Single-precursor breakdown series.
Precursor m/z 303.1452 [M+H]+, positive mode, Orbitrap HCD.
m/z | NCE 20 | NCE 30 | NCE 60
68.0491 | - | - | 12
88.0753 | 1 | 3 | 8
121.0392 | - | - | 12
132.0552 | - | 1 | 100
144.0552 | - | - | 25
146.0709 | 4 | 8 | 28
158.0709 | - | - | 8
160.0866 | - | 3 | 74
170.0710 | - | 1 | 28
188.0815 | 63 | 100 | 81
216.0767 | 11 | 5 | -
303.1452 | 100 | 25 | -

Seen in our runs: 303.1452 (C15H19N4O3+) tops the low-energy scan, 132.0552 (C7H6N3+) tops the high-energy scan.
Fragments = 216.0767 C11H10N3O2+; 188.0815 C10H10N3O+; 170.0710 C10H8N3+; 160.0866 C9H10N3+; 146.0709 C8H8N3+; 144.0552 C8H6N3+; 132.0552 C7H6N3+; 121.0392 C6H5N2O+
Formula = C15H18N4O3
Smiles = N1(C(=O)C2CN(c3cc(C#N)ccn3)CCO2)CCOCC1
